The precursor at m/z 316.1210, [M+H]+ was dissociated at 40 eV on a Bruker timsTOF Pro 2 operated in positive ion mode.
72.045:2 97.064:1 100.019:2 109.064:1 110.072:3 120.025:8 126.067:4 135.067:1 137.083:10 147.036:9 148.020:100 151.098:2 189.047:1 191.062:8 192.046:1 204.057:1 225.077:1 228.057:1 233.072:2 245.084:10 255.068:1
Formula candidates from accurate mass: C15H14FN5O2 (+1.8 ppm), C13H19FN3O3P (-3.4 ppm), C9H16F3N5O4 (-5.4 ppm), C7H19ClFN9S (-6.2 ppm), C12H24ClFNO3P (-9.2 ppm); 43 CHNOPSFCl formulas within 10 ppm. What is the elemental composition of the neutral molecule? C15H14FN5O2. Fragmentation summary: 245.084 C12H10FN4O+, 191.062 C10H8FN2O+, 148.020 C8H3FNO+, 147.036 C8H4FN2+, 137.083 C6H9N4+. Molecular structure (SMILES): Cc1n[nH]c(C2CN(C(=O)c3cccc(F)c3C#N)CCO2)n1.
